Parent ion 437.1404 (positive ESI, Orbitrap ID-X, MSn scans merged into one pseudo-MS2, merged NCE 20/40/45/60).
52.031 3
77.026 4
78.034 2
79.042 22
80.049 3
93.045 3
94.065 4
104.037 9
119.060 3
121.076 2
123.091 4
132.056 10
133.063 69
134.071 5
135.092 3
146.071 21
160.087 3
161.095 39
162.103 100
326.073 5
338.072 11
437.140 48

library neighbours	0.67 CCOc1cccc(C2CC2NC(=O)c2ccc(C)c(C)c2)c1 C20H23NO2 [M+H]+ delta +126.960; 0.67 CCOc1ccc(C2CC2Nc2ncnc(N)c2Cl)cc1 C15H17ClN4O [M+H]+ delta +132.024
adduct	[M+H]+
candidate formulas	C20H25ClN4O3S (-1.1 ppm), C14H26ClN8O2PS (+1.3 ppm), C12H24Cl2F6N6 (-2.9 ppm), C12H24Cl2F2N8O3 (+3.4 ppm); 128 CHNOPSFCl formulas within 5 ppm
formula	C20H25ClN4O3S
fragments	162.103 C9H12N3+, 161.095 C9H11N3+, 146.071 C8H8N3+, 133.063 C7H7N3+, 79.042 C5H5N+
smiles	CCn1c(CNC(=O)C2CCC2)nc2c1CN(S(=O)(=O)c1ccc(Cl)cc1)CC2
